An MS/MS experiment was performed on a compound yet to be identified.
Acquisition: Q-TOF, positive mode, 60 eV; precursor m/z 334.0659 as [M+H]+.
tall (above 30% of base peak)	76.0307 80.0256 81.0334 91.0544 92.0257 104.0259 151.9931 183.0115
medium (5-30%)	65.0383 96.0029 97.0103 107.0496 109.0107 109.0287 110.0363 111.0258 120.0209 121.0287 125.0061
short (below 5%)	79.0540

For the [M+H]+ case the neutral comes to 334.0659 - 1.0073 = 333.0586 Da.
formula_candidates=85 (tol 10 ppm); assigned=C15H12FN3O3S; error=+0.8 ppm; rdbe=11
Peak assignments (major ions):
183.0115 C8H7O3S+, loss of C7H6FN3
125.0061 C6H5OS+, loss of C9H8FN3O2
111.0258 C6H7S+, loss of C9H6FN3O3
109.0107 C6H5S+, loss of C9H8FN3O3
107.0496 C7H7O+, loss of C8H6FN3O2S
97.0103 C5H5S+, loss of C10H8FN3O3
79.0540 C6H7+, loss of C9H6FN3O3S
Which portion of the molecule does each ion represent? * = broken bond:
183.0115 *C(=O)c1ccccc1S(C)(=O)=O
107.0496 *C(=O)c1ccccc1*
79.0540 *c1ccccc1*
Matched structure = N-(6-fluoro-1H-1,3-benzodiazol-2-yl)-2-methanesulfonylbenzamide, C15H12FN3O3S, CS(=O)(=O)c1ccccc1C(=O)Nc1nc2ccc(F)cc2[nH]1
